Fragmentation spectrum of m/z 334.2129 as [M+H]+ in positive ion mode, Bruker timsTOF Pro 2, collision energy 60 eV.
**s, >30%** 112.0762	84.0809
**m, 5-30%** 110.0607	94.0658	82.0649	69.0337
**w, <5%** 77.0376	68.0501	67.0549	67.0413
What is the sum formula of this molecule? C18H27N3O3
Determine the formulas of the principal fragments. 112.0762 C6H10NO+, 110.0607 C6H8NO+, 94.0658 C6H8N+, 84.0809 C5H10N+, 82.0649 C5H8N+, 77.0376 C6H5+, 69.0337 C4H5O+, 67.0549 C5H7+
Predicted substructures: amide; tertiary amine; piperidine; furan
In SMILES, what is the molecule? CN(C)C(CNC(=O)C1CCN(C(=O)C2CC2)CC1)c1ccco1
